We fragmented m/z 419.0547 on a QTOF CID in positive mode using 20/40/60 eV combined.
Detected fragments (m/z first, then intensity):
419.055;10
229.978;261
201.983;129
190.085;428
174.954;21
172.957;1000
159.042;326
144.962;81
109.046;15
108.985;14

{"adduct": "[M+H]+", "precursor_ion": "C18H16Cl2F3N2O2+", "formula": "C18H15Cl2F3N2O2", "groups": "amide; benzene ring; trifluoromethyl; aryl chloride", "smiles": "CN(Cc1ccc(C(F)(F)F)cc1)C(=O)CNC(=O)c1ccc(Cl)cc1Cl", "name": "2-[(2,4-dichlorophenyl)formamido]-N-methyl-N-{[4-(trifluoromethyl)phenyl]methyl}acetamide"}
